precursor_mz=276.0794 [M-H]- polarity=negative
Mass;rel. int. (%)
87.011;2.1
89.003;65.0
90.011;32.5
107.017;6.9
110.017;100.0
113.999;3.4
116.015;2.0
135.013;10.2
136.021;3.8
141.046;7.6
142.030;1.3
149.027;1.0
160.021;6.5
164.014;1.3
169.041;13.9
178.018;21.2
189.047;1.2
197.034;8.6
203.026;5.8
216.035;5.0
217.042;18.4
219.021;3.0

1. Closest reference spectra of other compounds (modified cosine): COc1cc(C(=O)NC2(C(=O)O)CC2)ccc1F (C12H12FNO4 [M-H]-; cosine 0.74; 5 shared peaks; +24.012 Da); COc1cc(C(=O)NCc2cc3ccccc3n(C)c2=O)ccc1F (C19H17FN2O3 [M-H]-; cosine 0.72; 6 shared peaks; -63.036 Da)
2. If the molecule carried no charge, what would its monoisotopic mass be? 277.0863
3. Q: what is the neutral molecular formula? C13H12FN3O3
4. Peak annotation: 217.042 C11H6FN2O2-, 216.035 C11H5FN2O2-, 136.021 C7H3FNO-, 135.013 C7H2FNO-, 89.003 C6HO-
5. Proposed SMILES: COc1cc(C(=O)Nc2cc(C)[nH]c(=O)n2)ccc1F
6. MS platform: Bruker timsTOF Pro 2
7. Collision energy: 60 eV
8. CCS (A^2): 164.3
